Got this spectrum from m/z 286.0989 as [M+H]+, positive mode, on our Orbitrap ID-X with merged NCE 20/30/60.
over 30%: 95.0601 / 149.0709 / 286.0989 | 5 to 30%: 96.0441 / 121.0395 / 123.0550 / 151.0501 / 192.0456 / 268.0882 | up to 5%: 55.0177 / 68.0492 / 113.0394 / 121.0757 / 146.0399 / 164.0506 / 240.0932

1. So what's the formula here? C15H12FN3O2
2. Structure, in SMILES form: C(=O)(Nc1cccnc1)C1CC(c2ccc(F)cc2)=NO1
